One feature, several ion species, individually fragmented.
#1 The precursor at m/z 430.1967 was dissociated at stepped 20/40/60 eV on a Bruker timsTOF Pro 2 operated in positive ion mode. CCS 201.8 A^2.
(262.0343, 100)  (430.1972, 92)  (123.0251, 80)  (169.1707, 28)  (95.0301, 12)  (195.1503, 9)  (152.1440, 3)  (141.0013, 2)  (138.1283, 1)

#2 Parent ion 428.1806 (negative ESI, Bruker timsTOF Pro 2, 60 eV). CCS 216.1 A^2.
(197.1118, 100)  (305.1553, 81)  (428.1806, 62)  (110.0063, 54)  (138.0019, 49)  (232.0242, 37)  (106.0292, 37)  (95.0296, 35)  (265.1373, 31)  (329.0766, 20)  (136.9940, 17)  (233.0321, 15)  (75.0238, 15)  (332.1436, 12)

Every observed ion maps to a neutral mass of 429.1894 from 430.1967 as [M+H]+; 429.1879 from 428.1806 as [M-H]-.
Q: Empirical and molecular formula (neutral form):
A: C23H28FN3O2S
Q: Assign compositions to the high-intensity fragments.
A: from the [M+H]+ precursor, 262.0343 C13H9FNO2S+; 169.1707 C10H21N2+; 152.1440 C10H18N+; 123.0251 C7H4FO+; 95.0301 C6H4F+
Q: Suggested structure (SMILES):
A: Cc1cc(NC(=O)c2cccc(F)c2)sc1C(=O)N1CCC(C2CCN(C)CC2)C1
Q: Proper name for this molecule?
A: 3-fluoro-N-{4-methyl-5-[3-(1-methylpiperidin-4-yl)pyrrolidine-1-carbonyl]thiophen-2-yl}benzamide
